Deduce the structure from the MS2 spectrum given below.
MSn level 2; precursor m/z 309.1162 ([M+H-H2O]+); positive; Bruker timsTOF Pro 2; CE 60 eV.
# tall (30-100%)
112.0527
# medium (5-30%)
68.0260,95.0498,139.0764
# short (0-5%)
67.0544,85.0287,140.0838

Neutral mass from [M+H-H2O]+: 309.1162 + 17.0033 = 326.1195 Da.
The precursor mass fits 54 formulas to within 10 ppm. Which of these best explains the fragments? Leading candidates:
C9H22N6O3S2 0.0 ppm, 100%
C14H16F2N4O3 +1.4 ppm, 100%
C16H22O5S +2.1 ppm, 100%
C13H20F2O7 +5.5 ppm, 100%
C12H22O10 -5.5 ppm, 100%
Fragments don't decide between C16H22O5S and C12H22O10 here. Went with C16H22O5S (+2.1 ppm, RDBE 6).
Peak-by-peak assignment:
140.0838 C8H12O2+, loss of C8H9O2S
139.0764 C8H11O2+, loss of C8H10O2S
112.0527 C6H8O2+, loss of C10H13O2S
95.0498 C6H7O+, loss of C10H14O3S
68.0260 C4H4O+, loss of C12H17O3S
Each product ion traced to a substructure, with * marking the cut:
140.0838 *CCOC(=O)C1(*)CCCC1
139.0764 *CCOC(=O)C1(*)CCCC1
112.0527 *OC(=O)C1(*)CCCC1
95.0498 *C(=O)C1(*)CCCC1
Candidate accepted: C1CCCC1(C(=O)OCCO)S(=O)(=O)c1ccc(C)c(C)c1, C16H22O5S.
